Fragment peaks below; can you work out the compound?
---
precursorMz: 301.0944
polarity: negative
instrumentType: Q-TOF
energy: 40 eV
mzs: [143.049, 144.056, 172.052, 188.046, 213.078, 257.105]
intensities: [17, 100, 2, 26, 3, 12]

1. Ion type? [M-H]-
2. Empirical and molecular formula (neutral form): C14H14N4O4
3. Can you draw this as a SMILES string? O=C(O)C1COCCN1C(=O)c1cccc(-c2ncn[nH]2)c1
